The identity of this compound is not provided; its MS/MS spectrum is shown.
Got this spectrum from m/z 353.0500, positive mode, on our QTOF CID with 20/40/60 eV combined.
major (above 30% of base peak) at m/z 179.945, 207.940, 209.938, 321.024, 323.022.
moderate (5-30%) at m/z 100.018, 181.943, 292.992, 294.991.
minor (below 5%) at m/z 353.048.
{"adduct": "[M+H]+", "formula": "C15H17BrN2O3", "smiles": "COCCC1COCCN1C(=O)c1cccc(C#N)c1Br", "name": "2-bromo-3-[3-(2-methoxyethyl)morpholine-4-carbonyl]benzonitrile"}
